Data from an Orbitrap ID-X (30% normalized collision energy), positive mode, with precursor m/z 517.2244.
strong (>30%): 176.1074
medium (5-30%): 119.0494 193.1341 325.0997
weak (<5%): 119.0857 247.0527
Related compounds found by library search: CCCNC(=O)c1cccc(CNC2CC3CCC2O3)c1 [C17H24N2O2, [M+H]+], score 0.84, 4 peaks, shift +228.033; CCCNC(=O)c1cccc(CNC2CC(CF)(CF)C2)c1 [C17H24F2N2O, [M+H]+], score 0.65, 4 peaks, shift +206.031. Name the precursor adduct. [M+H]+. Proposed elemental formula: C31H33ClN2O3. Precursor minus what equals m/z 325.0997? C11H16N2O. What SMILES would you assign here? Cc1ccc(C(=O)N(CCCN)C(c2oc3cc(Cl)ccc3c(=O)c2Cc2ccccc2)C(C)C)cc1.
